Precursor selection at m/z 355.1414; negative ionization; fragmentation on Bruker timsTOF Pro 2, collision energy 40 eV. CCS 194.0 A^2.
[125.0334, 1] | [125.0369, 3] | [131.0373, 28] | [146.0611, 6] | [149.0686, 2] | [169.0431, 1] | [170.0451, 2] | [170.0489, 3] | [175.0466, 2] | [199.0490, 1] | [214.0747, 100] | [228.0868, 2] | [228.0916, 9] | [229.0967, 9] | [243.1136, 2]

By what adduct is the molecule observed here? [M-H]-. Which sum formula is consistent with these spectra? C18H20N4O4. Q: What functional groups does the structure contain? amide, methoxy, benzene ring, indole, morpholine. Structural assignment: COc1ccc2[nH]c(C(=O)N3CC(C)OC(c4nc(C)no4)C3)cc2c1. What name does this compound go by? 5-methoxy-2-[(2R,6R)-2-methyl-6-(3-methyl-1,2,4-oxadiazol-5-yl)morpholine-4-carbonyl]-1H-indole.
